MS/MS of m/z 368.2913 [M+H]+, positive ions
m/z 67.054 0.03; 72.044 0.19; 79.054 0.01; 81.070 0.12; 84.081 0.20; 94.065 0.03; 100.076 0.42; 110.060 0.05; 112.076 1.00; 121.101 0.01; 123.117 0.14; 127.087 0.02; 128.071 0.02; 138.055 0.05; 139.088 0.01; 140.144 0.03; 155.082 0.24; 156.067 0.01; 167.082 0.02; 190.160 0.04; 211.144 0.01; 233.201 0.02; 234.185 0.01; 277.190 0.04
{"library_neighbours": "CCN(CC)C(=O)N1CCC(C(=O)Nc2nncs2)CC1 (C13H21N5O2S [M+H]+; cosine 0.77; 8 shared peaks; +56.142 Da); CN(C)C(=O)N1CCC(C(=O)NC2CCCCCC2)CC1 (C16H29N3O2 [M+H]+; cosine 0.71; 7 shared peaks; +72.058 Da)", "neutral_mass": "367.2835", "candidate_formulas": "C20H37N3O3 (+1.4 ppm), C18H34FN7 (-5.3 ppm), C15H35F2N7O (-8.4 ppm); 14 CHNOPSFCl formulas within 10 ppm", "formula": "C20H37N3O3", "fragments": "155.082 C7H11N2O2+, 123.117 C9H15+, 112.076 C6H10NO+, 110.060 C6H8NO+, 100.076 C5H10NO+, 84.081 C5H10N+, 81.070 C6H9+, 72.044 C3H6NO+", "diagnostic_ions": "84.081 = tetrahydropyridinium (piperidine type)", "smiles": "CCN(CC)C(=O)N1CCC(C(=O)NCC(C)(O)C2CCCCC2)CC1", "instrument": "Bruker timsTOF Pro 2", "collision_energy": "40 eV", "ccs": "195.0"}
